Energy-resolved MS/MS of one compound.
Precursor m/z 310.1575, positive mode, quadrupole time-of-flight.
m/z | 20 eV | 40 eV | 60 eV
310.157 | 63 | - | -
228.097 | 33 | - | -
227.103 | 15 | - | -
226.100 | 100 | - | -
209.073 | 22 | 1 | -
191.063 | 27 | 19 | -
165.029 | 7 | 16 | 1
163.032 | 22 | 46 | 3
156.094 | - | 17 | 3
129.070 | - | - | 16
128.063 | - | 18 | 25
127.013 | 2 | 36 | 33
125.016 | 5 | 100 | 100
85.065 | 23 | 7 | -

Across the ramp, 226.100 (C12H17ClNO+) is the base peak at the low end and 125.016 (C7H6Cl+) at the high end.
Adduct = [M+H]+
Fragments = 226.100 C12H17ClNO+, 209.073 C12H14ClO+, 191.063 C12H12Cl+, 163.032 C10H8Cl+, 156.094 C12H12+, 129.070 C10H9+, 128.063 C10H8+, 125.016 C7H6Cl+
Formula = C17H24ClNO2
Smiles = CC(C)CC(=O)NCC1(c2ccc(Cl)cc2)CCOCC1
